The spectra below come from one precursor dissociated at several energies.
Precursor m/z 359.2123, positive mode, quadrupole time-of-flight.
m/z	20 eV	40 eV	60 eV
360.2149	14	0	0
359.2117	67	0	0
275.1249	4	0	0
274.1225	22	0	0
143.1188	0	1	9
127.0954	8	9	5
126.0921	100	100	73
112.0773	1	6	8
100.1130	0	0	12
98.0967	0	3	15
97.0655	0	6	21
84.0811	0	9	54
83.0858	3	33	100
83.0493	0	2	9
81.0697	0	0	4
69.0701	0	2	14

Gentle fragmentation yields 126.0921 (C7H12NO+) as the main ion, while stronger fragmentation makes 83.0858 (C6H11+) the main ion.
Q: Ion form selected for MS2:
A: [M+H]+
Q: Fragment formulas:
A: 274.1225 C11H20N3O3S+, 126.0921 C7H12NO+, 100.1130 C6H14N+, 98.0967 C6H12N+, 97.0655 C6H9O+, 84.0811 C5H10N+, 83.0858 C6H11+, 69.0701 C5H9+
Q: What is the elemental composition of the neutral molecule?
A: C16H30N4O3S
Q: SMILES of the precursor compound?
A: CC1CCN(C(=O)N2CCN(S(=O)(=O)N3CCCCC3)CC2)CC1
